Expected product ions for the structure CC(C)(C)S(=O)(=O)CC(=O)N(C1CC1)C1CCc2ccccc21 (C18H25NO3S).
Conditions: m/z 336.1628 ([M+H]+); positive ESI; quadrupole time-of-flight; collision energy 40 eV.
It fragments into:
big peaks (>30%): 117.071 [C9H9+]. mid-size peaks (5-30%): 100.077 [C5H10NO+] 115.055 [C9H7+] 146.027 [C5H8NO2S+]. small peaks (<5%): 84.045 [C4H6NO+] 164.038 [C5H10NO3S+] 98.061 [C5H8NO+] 116.062 [C9H8+].
